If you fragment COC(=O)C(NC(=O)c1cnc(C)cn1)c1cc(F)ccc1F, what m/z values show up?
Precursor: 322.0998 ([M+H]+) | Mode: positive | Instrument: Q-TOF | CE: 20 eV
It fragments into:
over 30%: 262.080, 322.101. 5 to 30%: 121.041, 157.047, 95.061. up to 5%: 93.046, 185.042.
